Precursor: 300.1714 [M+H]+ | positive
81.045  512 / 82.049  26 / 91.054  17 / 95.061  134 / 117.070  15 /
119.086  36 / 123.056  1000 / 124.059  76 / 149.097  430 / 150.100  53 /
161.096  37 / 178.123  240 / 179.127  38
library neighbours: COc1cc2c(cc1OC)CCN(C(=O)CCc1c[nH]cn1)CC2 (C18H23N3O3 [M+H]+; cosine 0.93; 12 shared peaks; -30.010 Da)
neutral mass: 299.1634
formula: C17H21N3O2
fragments: 178.123 C11H16NO+; 149.097 C10H13O+; 123.056 C6H7N2O+; 95.061 C5H7N2+; 81.045 C4H5N2+
smiles: COc1ccc2c(c1)CCN(C(=O)CCc1ncc[nH]1)CC2
instrument: Bruker timsTOF Pro 2
collision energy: 40 eV
ccs: 165.2
